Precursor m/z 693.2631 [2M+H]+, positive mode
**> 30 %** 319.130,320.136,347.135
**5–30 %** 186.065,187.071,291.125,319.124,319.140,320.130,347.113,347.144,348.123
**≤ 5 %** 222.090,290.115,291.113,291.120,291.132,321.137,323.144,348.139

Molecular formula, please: C17H14N8O
Identify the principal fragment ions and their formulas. 347.135 C17H15N8O+, 319.140 C16H15N8+, 186.065 C10H8N3O+
What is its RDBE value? 15
Functional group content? amide; benzene ring
SMILES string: Cc1nc(-c2cccc(C(=O)Nc3cccc(-c4nnn[nH]4)c3)c2)n[nH]1
MS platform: Bruker timsTOF Pro 2
Collision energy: 40 eV
CCS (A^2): 267.3
